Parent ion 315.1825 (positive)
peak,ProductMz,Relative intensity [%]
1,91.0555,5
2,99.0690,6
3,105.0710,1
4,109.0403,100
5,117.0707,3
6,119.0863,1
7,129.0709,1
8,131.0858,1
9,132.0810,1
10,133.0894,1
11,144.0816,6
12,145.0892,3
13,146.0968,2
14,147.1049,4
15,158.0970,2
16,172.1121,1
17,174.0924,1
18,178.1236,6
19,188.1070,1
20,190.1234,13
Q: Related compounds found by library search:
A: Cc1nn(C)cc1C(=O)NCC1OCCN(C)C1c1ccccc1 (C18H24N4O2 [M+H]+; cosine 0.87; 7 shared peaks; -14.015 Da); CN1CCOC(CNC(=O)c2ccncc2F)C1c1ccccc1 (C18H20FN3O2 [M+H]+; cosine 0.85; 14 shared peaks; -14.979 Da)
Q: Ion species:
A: [M+H]+
Q: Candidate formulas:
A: C17H22N4O2 (+3.0 ppm), C17H30OS2 (+4.5 ppm), C9H26N6O4S (+5.1 ppm); 28 CHNOPSFCl formulas within 10 ppm
Q: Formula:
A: C17H22N4O2
Q: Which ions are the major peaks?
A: 190.1234 C12H16NO+; 144.0816 C10H10N+; 109.0403 C5H5N2O+
Q: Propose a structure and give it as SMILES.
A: Cc1[nH]ncc1C(=O)NCC1OCCN(C)C1c1ccccc1
Q: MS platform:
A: Bruker timsTOF Pro 2
Q: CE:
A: 40 eV
Q: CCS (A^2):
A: 179.0
